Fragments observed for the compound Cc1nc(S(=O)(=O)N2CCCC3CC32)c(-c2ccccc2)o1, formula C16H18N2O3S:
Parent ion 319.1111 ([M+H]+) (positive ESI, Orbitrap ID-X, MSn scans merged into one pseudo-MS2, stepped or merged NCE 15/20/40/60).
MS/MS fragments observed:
over 30%: 97.0883, 82.0649, 255.1492, 96.0806
5 to 30%: 162.9736, 67.0416, 196.1120, 105.0333, 122.0838, 214.1227, 213.1387, 80.0494, 54.0338, 180.9842, 170.0964
